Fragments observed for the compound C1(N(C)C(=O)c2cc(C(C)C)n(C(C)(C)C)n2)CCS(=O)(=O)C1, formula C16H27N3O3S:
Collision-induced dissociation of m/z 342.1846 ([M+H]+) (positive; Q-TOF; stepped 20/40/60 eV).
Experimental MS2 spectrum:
+++ (above 30% of base peak):
137.071, 286.123
++ (5-30%):
122.048
+ (below 5%):
94.053, 193.132, 288.120, 342.185
